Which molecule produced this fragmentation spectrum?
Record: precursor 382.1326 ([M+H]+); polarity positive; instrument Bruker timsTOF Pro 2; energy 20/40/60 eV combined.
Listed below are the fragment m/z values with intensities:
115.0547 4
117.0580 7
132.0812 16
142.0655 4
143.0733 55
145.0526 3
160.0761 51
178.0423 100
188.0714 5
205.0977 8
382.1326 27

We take [M+H]+, so the intact neutral weighs 382.1326 - 1.0073 = 381.1253 Da.
115 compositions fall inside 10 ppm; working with C21H20ClN3O2 (+2.4 ppm; RDBE 13).
Sub-formulas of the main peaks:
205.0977 C11H13N2O2+, loss of C10H8ClN
188.0714 C11H10NO2+, loss of C10H11ClN2
178.0423 C10H9ClN+, loss of C11H12N2O2
160.0761 C10H10NO+, loss of C11H11ClN2O
143.0733 C10H9N+, loss of C11H12ClN2O2
142.0655 C10H8N+, loss of C11H13ClN2O2
132.0812 C9H10N+, loss of C12H11ClN2O2
117.0580 C8H7N+, loss of C13H14ClN2O2
115.0547 C9H7+, loss of C12H14ClN3O2
Structural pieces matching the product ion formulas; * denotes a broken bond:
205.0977 *NC(=O)C1CC(=O)N(C)c2ccccc21
188.0714 *C(=O)C1CC(=O)N(C)c2ccccc21
178.0423 *CCc1c[nH]c2cc(Cl)ccc12
160.0761 *C1CC(=O)N(C)c2ccccc21
Confirmed: CN1C(=O)CC(C(=O)NCCc2c[nH]c3cc(Cl)ccc23)c2ccccc21 (C21H20ClN3O2).
